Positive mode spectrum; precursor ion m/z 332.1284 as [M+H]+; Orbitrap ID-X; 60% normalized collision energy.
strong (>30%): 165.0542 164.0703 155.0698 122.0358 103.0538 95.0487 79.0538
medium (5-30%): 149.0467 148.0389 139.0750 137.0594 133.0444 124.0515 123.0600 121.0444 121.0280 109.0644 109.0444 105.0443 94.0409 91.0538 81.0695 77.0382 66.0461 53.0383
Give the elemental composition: C18H18FNO4. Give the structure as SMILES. COc1ccc(C(=O)NC2(c3ccccc3F)COC2)cc1OC.
